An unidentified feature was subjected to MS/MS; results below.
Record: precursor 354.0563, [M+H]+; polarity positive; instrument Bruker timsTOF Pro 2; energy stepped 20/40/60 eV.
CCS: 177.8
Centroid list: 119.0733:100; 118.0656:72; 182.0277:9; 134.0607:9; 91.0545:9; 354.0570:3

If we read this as [M+H]+, the neutral should be 354.0563 - 1.0073 = 353.0490 Da.
formula_candidates=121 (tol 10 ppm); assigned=C16H16ClNO4S; error=+0.5 ppm; rdbe=9
Interpretation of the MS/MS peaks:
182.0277 C8H8NO2S+, loss of C8H9ClO2
119.0733 C8H9N+, loss of C8H8ClO4S
118.0656 C8H8N+, loss of C8H9ClO4S
91.0545 C7H7+, loss of C9H10ClNO4S; benzyl/tropylium
Observed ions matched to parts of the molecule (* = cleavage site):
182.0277 *S(=O)(=O)N1CCc2ccccc21
119.0733 *N1CCc2ccccc21
118.0656 *N1CCc2ccccc21
91.0545 *Cc1ccccc1*
Correct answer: COc1cc(S(=O)(=O)N2CCc3ccccc32)c(OC)cc1Cl with formula C16H16ClNO4S
